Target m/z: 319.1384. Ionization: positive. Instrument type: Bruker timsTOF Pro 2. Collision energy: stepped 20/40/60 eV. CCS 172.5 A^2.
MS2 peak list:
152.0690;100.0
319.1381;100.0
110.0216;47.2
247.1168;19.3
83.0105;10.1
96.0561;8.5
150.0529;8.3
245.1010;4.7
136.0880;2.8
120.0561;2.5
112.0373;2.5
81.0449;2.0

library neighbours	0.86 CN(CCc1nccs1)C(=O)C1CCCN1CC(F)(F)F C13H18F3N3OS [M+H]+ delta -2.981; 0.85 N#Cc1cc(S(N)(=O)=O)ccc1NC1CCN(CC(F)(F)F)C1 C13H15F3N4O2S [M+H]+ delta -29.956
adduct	[M+H]+
neutral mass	318.1304
formula	C13H17F3N4O2
precursor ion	C13H18F3N4O2+
fragments	247.1168 C10H14F3N4+, 152.0690 C6H9F3N+, 110.0216 C3H3F3N+, 96.0561 C4H6N3+, 83.0105 C2H2F3+
smiles	CCOC(=O)c1nccc(NC2CCN(CC(F)(F)F)C2)n1
